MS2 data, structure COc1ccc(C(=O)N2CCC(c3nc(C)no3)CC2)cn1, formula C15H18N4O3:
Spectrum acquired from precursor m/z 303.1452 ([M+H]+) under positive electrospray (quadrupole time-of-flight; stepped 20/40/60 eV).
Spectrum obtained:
303.1457	0.07 "C15H19N4O3+"
138.0553	0.02 "C7H8NO2+"
136.0403	1.00 "C7H6NO2+"
108.0449	0.09 "C6H6NO+"
95.0133	0.09
93.0214	0.04
80.0501	0.02 "C5H6N+"
CCS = 175.6
